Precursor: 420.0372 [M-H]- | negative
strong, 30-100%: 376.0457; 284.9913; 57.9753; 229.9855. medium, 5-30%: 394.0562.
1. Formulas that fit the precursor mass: C18H12FNO10 (-0.1 ppm), C22H15NO4S2 (+0.5 ppm), C17H8ClN9O3 (+1.5 ppm), C15H12FN7O3S2 (+4.2 ppm); 131 CHNOPSFCl formulas within 5 ppm
2. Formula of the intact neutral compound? C22H15NO4S2
3. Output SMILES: O=C(O)c1ccc(-c2ccc(C=C3SC(=S)N(Cc4ccccc4)C3=O)o2)cc1
4. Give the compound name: Leukadherin-1
5. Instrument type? Orbitrap ID-X
6. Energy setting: 30% (normalized)
